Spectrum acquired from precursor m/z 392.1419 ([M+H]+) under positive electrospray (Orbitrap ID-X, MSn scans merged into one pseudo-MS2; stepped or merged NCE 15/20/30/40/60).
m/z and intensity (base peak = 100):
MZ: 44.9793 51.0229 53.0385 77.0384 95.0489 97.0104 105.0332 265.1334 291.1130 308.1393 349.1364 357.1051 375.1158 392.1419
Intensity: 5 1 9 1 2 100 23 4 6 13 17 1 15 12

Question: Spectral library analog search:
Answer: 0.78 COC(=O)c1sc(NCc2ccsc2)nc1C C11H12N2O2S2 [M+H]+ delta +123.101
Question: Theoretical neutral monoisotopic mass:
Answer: 391.1354
Question: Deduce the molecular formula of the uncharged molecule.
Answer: C22H21N3O2S
Question: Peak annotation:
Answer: 375.1158 C22H19N2O2S+; 308.1393 C18H18N3O2+; 291.1130 C18H15N2O2+; 105.0332 C7H5O+; 97.0104 C5H5S+
Question: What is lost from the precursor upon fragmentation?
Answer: H3N (ammonia) to 375.1158
Question: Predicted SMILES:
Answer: O=C(NCc1cccs1)Nc1ccc2c(c1)N(C(=O)c1ccccc1)CCC2
